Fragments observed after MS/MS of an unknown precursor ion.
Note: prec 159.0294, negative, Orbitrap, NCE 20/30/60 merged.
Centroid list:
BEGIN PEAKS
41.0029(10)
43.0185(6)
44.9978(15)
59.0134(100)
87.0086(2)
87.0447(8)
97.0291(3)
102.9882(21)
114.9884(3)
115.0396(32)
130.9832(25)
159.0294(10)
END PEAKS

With [M-H]- as the ion type, we get M = 159.0294 + 1.0073 = 160.0367.
Of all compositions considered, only C6H8O5 agrees within 5 ppm (error -3.1 ppm, RDBE 3).
The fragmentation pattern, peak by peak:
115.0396 C5H7O3-, loss of carbon dioxide (CO2)
87.0447 C4H7O2-, loss of C2O3
59.0134 C2H3O2-, loss of C4H4O3; acetate or sugar cross-ring ion
44.9978 CHO2-, loss of C5H6O3
43.0185 C2H3O-, loss of C4H4O4
41.0029 C2HO-, loss of C4H6O4
Matched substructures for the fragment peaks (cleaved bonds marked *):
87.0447 *CCCC(=O)O
59.0134 *CC(=O)O
Hit: 2-Oxoadipic acid, C6H8O5, O=C(O)CCCC(=O)C(=O)O
Caveat: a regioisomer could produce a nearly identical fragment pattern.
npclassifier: Fatty acids / Fatty Acids and Conjugates / Dicarboxylic acids
Which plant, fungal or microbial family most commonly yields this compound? Hominidae
